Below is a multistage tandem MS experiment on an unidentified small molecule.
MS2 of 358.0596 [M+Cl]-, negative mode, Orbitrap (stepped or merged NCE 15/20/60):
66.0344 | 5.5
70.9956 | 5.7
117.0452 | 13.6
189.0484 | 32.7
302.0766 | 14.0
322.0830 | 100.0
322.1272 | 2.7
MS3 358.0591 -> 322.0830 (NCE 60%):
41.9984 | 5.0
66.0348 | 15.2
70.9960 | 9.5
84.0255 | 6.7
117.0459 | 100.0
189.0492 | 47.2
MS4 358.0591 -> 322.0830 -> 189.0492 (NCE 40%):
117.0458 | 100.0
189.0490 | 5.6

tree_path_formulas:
C15H15ClF2N3OS- -(ClH)-> C15H14F2N3OS- -(C5H5F2NO)-> C10H9N2S-
1. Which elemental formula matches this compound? C15H15F2N3OS
2. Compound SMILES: Cc1csc(-c2ccc(NC(=O)N3CCC(F)(F)C3)cc2)n1
